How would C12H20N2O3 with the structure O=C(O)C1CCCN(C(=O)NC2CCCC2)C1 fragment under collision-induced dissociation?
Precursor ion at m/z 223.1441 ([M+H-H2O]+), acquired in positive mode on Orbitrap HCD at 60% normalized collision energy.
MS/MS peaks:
MAJOR at m/z 84.0804 [C5H10N+], 56.0493 [C3H6N+], 95.0124 [C5H3O2+].
MODERATE at m/z 69.0695 [C5H9+].
